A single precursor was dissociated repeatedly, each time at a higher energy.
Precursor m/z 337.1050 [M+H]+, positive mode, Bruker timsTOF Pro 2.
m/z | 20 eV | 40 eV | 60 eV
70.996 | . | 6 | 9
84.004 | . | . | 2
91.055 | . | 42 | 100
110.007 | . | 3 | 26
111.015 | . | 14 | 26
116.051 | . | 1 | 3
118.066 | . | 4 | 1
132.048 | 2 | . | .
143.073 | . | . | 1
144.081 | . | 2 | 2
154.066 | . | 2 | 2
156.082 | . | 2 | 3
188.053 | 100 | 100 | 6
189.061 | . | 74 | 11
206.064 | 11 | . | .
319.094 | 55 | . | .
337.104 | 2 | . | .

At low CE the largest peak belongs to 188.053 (C11H10NS+); by high CE, 91.055 (C7H7+) is largest.
- Molecular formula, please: C16H20N2O2S2
- Report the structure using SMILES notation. C(=O)(CS(=O)Cc1csc(Cc2ccccc2)n1)NCCC
- Name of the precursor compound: 2-[(2-benzyl-1,3-thiazol-4-yl)methanesulfinyl]-N-propylacetamide
